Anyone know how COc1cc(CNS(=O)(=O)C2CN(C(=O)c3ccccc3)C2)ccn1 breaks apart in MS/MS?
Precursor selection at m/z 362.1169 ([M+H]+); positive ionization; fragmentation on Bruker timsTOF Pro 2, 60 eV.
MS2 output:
strong (>30%): 77.0387 [C6H5+] 105.0337 [C7H5O+] 137.0716 [C7H9N2O+]
medium (5-30%): 105.0454 [C6H5N2+] 109.0527 [C6H7NO+] 110.0602 [C6H8NO+] 123.0558 [C6H7N2O+]
weak (<5%): 78.0337 [C5H4N+] 80.0494 [C5H6N+] 94.0658 [C6H8N+] 122.0482 [C6H6N2O+] 123.0690 [C7H9NO+]
CCS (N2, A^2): 179.0
